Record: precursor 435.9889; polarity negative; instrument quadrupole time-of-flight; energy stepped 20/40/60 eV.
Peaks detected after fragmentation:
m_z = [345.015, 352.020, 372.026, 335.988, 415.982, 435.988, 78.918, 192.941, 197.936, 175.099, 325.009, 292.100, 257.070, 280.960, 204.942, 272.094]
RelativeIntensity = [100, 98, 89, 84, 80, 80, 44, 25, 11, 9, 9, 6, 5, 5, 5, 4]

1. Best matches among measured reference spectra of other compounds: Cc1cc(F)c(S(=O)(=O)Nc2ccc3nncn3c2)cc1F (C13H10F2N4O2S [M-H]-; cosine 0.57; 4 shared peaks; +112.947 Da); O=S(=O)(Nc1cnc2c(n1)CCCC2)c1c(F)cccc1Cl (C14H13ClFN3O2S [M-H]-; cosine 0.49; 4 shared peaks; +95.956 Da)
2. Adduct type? [M-H]-
3. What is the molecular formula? C16H13BrFN5O2S
4. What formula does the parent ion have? C16H12BrFN5O2S-
5. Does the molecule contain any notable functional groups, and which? nitrile; sulfonamide; benzene ring; pyridine; aryl fluoride; aryl bromide
6. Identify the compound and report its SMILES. CC(C)c1nnc2ccc(NS(=O)(=O)c3cc(Br)c(C#N)cc3F)cn12
